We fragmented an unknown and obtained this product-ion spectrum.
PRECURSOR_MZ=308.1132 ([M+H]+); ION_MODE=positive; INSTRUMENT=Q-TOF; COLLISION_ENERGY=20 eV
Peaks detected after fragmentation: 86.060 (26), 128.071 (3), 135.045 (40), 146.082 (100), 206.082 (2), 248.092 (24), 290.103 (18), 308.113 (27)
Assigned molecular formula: C15H17NO6
Any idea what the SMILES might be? c1c(CC(=O)N2CCOCC2CC(=O)O)ccc2c1OCO2
